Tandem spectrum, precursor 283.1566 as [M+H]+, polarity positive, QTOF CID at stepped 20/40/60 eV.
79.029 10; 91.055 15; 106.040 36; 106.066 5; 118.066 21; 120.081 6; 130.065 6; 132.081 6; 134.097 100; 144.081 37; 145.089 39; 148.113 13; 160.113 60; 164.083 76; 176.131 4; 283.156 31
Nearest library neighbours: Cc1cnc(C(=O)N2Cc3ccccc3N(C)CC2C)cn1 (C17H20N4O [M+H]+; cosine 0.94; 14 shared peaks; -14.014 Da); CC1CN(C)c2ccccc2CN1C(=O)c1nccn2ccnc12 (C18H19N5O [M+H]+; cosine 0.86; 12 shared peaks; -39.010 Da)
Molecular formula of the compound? C16H18N4O
Precursor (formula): C16H19N4O+
What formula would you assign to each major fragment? 164.083 C8H10N3O+, 160.113 C11H14N+, 134.097 C9H12N+
Which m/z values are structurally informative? 91.055 = benzyl/tropylium
Give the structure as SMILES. CC1CN(C)c2ccccc2CN1C(=O)c1cnccn1
